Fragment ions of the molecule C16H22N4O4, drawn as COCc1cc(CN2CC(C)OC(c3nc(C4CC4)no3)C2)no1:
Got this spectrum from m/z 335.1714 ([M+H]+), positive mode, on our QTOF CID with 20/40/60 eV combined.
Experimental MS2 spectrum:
335.1722:100[C16H23N4O4+] 225.1239:18[C11H17N2O3+] 222.1242:71[C11H16N3O2+] 198.1128:5[C10H16NO3+] 197.1279:3[C10H17N2O2+] 195.1136:11[C10H15N2O2+] 183.1132:3[C9H15N2O2+] 165.1026:3[C9H13N2O+] 140.0710:3[C7H10NO2+] 137.0710:3[C7H9N2O+] 135.0918:3[C8H11N2+] 112.0760:50[C6H10NO+] 99.0679:6 95.0605:16[C5H7N2+] 94.0649:3[C6H8N+] 84.0806:6[C5H10N+] 84.0442:3[C4H6NO+] 82.0652:3[C5H8N+] 70.0648:4[C4H8N+] 70.0286:2[C3H4NO+]
Collision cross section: 179.0
